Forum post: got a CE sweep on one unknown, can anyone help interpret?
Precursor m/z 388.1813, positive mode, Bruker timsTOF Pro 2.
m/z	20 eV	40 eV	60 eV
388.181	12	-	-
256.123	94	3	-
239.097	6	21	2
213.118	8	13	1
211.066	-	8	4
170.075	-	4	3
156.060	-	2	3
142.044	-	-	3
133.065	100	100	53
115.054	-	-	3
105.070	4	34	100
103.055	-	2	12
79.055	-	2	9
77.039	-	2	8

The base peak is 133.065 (C9H9O+) when the collision energy is low and 105.070 (C8H9+) when it is high.
Question: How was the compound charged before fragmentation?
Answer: [M+H]+
Question: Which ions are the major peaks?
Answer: 256.123 C10H18N5OS+; 239.097 C10H15N4OS+; 213.118 C9H17N4S+; 133.065 C9H9O+; 105.070 C8H9+; 103.055 C8H7+
Question: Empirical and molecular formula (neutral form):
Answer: C19H25N5O2S
Question: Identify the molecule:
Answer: N-(3,4-dihydro-2H-1-benzopyran-4-yl)-4-(3-ethyl-1,2,4-thiadiazol-5-yl)-1,4-diazepane-1-carboxamide
Question: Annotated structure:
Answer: CCc1nsc(N2CCCN(C(=O)NC3CCOc4ccccc43)CC2)n1
